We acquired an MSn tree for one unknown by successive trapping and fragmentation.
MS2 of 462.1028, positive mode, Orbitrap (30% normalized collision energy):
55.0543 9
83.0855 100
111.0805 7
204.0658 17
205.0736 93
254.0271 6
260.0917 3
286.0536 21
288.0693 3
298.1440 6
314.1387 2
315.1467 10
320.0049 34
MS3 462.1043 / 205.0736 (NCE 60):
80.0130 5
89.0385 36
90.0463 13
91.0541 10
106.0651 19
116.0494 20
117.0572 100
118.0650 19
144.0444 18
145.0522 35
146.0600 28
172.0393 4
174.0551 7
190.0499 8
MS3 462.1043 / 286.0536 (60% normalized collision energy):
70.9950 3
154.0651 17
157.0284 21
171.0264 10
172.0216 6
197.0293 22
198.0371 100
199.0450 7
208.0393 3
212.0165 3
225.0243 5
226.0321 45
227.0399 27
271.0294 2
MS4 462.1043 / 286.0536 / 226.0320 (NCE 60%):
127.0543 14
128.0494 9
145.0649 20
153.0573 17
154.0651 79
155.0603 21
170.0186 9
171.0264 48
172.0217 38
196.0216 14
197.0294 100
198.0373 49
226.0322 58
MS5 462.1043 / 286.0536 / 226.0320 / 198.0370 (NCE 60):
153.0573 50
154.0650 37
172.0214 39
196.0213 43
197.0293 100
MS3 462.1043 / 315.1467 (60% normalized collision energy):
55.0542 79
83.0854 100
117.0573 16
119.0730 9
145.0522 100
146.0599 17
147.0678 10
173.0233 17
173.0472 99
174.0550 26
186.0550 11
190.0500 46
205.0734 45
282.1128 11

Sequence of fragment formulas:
C22H24NO6S2+, minus C11H13O3S2 gives C11H11NO3+
C22H24NO6S2+, minus C4H3O2S2 gives C18H21NO4+
Precursor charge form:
[M+H]+
What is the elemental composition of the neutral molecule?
C22H23NO6S2
Structure, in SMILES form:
N(C(=O)C1CCCCC1)(c1ccc2oc(C)c(C(=O)OC)c2c1)S(=O)(=O)c1cccs1
